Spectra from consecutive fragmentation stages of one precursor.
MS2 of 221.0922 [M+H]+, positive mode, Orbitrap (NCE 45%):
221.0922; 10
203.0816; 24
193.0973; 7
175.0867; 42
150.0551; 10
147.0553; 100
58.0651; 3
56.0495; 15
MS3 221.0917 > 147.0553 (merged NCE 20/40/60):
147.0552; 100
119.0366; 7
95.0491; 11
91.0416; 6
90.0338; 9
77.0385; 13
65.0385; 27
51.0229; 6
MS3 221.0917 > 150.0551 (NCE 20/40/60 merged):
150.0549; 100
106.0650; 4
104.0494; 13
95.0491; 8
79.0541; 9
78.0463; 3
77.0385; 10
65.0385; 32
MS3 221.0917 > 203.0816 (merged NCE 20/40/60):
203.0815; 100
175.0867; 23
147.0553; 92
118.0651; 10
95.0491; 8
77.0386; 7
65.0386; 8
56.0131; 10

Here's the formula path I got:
C11H13N2O3+ -(C3H6O2)-> C8H7N2O+
C11H13N2O3+ -(C3H5NO)-> C8H8NO2+
C11H13N2O3+ -(H2O)-> C11H11N2O2+
Formula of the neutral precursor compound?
C11H12N2O3
Elucidated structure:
O=C(O)c1cccc(N2CCCNC2=O)c1
